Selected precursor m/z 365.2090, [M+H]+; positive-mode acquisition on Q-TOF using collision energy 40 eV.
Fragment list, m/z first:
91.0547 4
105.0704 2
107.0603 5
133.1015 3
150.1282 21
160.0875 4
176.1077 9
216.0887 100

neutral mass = 364.2012
precursor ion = C20H25N6O+
fragments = 216.0887 C10H10N5O+; 176.1077 C11H14NO+; 150.1282 C10H16N+; 107.0603 C6H7N2+; 91.0547 C7H7+
formula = C20H24N6O
rdbe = 12
groups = urea; pyrrolidine; pyrazole; pyrimidine
smiles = Cc1cc(C)nc(-n2nccc2NC(=O)N2CC3C4C=CC(CC4)C3C2)n1
